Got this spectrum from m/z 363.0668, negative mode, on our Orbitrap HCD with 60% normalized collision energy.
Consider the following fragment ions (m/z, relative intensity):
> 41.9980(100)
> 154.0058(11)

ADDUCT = [M-H]-
CANDIDATE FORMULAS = C18H18Cl2N2O2 (-1.3 ppm), C14H10F2N6O4 (+2.5 ppm), C14H18F2N2O3S2 (+3.8 ppm), C22H17FS2 (-4.1 ppm), C14H10F6N4O (-5.0 ppm); 72 CHNOPSFCl formulas within 5 ppm
FORMULA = C18H18Cl2N2O2
FRAGMENTS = 154.0058 C7H5ClNO-, 41.9980 CNO-
SMILES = O=C(NCCCCNC(=O)c1cccc(Cl)c1)c1cccc(Cl)c1
